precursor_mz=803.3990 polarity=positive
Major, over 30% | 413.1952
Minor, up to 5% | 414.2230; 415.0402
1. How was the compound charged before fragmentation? [2M+Na]+
2. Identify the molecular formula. C23H26N4O2
3. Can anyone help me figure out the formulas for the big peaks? 413.1952 C23H26N4NaO2+
4. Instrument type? Bruker timsTOF Pro 2
5. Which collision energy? 40 eV
6. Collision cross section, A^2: 260.1
